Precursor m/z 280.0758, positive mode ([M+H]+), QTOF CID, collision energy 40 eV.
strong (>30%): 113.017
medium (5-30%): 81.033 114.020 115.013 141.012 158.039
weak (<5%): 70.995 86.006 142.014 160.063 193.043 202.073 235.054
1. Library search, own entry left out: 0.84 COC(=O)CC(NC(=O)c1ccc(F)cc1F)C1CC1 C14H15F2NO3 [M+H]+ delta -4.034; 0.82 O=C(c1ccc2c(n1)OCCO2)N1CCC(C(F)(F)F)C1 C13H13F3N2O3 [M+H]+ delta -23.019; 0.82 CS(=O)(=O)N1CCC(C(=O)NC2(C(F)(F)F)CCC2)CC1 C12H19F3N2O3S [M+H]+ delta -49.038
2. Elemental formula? C12H13N3O3S
3. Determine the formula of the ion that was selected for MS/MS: C12H14N3O3S+
4. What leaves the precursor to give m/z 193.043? C3H5NO2
5. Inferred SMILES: NC(=O)Cc1csc(NC(=O)CCc2ccco2)n1
